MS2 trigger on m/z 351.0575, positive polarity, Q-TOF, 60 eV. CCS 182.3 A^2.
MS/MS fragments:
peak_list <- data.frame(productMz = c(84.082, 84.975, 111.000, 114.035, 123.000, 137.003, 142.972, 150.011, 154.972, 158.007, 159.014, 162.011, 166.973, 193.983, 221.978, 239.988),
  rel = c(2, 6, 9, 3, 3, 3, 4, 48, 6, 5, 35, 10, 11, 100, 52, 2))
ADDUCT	[M+H]+
FORMULA	C16H15ClN2O3S
SMILES	CC1(C(=O)O)CCN(C(=O)c2csc(-c3cccc(Cl)c3)n2)C1
